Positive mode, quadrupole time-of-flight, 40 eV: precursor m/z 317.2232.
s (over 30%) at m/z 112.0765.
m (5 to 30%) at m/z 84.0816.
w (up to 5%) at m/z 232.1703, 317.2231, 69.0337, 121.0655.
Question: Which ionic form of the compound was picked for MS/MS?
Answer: [M+H]+
Question: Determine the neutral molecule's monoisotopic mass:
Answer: 316.2151
Question: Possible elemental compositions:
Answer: C12H28N8S (+0.5 ppm), C19H28N2O2 (+2.7 ppm), C14H26F2N6 (-8.8 ppm), C16H29F5 (-9.5 ppm); 12 CHNOPSFCl formulas within 10 ppm
Question: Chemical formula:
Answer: C19H28N2O2
Question: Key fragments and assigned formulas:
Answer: 232.1703 C15H22NO+; 112.0765 C6H10NO+; 84.0816 C5H10N+
Question: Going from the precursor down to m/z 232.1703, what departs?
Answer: C4H7NO
Question: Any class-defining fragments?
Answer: 84.0816 = tetrahydropyridinium (piperidine type)
Question: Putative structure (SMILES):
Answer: COc1ccccc1CC1CCN(CCN2CCCC2=O)CC1
